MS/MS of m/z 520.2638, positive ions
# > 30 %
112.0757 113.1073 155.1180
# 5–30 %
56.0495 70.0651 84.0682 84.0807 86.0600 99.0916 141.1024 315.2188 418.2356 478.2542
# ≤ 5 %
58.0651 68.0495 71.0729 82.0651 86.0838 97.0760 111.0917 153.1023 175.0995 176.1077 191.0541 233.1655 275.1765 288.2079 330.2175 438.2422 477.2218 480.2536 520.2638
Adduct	[M+H]+
Neutral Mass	519.2570
Formula	C25H32F3N7O2
Fragments	478.2542 C23H31F3N7O+, 155.1180 C8H15N2O+, 141.1024 C7H13N2O+, 113.1073 C6H13N2+, 112.0757 C6H10NO+
Smiles	CC(=O)N1CCN(CCOc2ccc(C3CCN(C4=Nn5c(nnc5C(F)(F)F)CC4)CC3)cc2)CC1
Instrument	Orbitrap ID-X
Collision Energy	NCE 45
